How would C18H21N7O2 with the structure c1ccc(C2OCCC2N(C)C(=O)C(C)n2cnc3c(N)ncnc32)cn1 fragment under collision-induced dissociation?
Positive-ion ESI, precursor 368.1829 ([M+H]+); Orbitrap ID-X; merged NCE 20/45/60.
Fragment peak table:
  {70.0649, 0.07} C4H8N+
  {92.0493, 0.11} C6H6N+
  {106.0285, 0.06} C6H4NO+
  {118.0650, 0.05} C8H8N+
  {120.0806, 0.13} C8H10N+
  {130.0651, 0.06} C9H8N+
  {135.0665, 0.05}
  {136.0617, 0.14} C5H6N5+
  {145.0509, 0.09} C7H5N4+
  {148.0756, 0.40} C9H10NO+
  {161.1073, 0.19} C10H13N2+
  {162.0774, 1.00} C7H8N5+
  {177.1024, 0.05} C10H13N2O+
  {179.1180, 0.05} C10H15N2O+
  {205.1337, 0.05} C12H17N2O+
  {368.1824, 0.69} C18H22N7O2+
